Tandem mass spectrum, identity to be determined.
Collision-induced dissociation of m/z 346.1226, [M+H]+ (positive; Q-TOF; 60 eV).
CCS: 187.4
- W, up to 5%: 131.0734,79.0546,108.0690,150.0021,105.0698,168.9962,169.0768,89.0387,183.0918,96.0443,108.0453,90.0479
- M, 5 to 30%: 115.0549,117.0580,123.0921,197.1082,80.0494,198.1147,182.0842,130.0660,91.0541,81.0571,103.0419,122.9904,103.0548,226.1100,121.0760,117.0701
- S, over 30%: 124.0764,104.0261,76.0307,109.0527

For [M+H]+ the neutral molecule weighs 346.1226 - 1.0073 = 345.1153.
Formula: C17H19N3O3S, +1.8 ppm, RDBE 10 (one of 71 candidates at 10 ppm).
How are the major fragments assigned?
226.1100 C14H14N2O+, loss of C3H6NO2S
197.1082 C13H13N2+, loss of C4H7NO3S
123.0921 C7H11N2+, loss of C10H9NO3S
122.9904 C6H3OS+, loss of C11H17N3O2
121.0760 C7H9N2+, loss of C10H11NO3S
103.0419 C7H5N+, loss of C10H15N2O3S
91.0541 C7H7+, loss of C10H13N3O3S
80.0494 C5H6N+, loss of C12H14N2O3S
76.0307 C6H4+, loss of C11H16N3O3S
So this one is 3-(cyclopropylsulfamoyl)-N-(3-ethylpyridin-4-yl)benzamide, C17H19N3O3S, with SMILES CCc1cnccc1NC(=O)c1cccc(S(=O)(=O)NC2CC2)c1.
